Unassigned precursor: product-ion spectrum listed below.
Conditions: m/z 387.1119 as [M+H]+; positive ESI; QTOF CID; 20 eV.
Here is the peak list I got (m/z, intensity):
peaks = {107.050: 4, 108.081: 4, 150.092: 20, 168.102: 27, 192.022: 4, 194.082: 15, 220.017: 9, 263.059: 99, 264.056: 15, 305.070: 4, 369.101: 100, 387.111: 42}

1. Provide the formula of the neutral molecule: C20H19ClN2O4
2. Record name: 2-[2-(4-chlorophenyl)-1,3-oxazol-4-yl]-1-[2-(5-methylfuran-2-yl)morpholin-4-yl]ethan-1-one
3. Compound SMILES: Cc1ccc(C2CN(C(=O)Cc3coc(-c4ccc(Cl)cc4)n3)CCO2)o1
